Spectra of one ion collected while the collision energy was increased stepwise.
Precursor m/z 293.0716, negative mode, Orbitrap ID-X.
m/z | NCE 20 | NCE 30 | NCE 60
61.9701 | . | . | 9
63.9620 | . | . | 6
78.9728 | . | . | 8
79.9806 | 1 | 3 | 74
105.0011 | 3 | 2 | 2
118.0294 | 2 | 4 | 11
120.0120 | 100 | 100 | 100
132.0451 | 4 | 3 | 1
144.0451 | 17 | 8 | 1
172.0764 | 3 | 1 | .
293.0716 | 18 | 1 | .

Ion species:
[M-H]-
Which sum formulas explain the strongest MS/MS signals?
120.0120 C3H6NO2S-, 79.9806 H2NO2S-
Assigned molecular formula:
C12H14N4O3S
Structure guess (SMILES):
O=S(=O)(NCc1cn(-c2ccc(O)cc2)nn1)C1CC1
